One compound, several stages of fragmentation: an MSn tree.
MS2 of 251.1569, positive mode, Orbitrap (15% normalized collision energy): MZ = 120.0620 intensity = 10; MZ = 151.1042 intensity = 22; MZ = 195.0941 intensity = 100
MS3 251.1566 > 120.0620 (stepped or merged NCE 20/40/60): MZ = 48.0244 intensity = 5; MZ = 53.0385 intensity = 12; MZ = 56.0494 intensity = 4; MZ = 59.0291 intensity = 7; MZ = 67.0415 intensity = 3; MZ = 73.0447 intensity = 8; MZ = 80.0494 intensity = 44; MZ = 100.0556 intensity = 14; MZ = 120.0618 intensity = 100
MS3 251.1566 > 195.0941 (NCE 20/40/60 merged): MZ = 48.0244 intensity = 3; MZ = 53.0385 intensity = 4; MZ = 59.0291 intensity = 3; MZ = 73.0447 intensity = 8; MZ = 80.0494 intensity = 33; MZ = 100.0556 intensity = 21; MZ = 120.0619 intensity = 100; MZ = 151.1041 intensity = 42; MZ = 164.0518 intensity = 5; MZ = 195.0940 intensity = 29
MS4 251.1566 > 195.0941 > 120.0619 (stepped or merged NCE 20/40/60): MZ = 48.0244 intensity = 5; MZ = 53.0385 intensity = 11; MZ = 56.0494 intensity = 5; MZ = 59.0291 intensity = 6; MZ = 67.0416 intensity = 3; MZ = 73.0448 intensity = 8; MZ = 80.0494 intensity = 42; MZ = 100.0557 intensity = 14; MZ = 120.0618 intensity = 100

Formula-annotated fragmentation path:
C11H21F2N2O2+ -(C6H13NO2)-> C5H8F2N+
C11H21F2N2O2+ -(C4H8)-> C7H13F2N2O2+ -(C2H5NO2)-> C5H8F2N+
1. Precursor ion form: [M+H]+
2. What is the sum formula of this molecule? C11H20F2N2O2
3. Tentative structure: CNCC1CC(F)(F)CN1C(=O)OC(C)(C)C
4. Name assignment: (S)-1-Boc-2-(methylaminomethyl)-4,4-difluoropyrrolidine
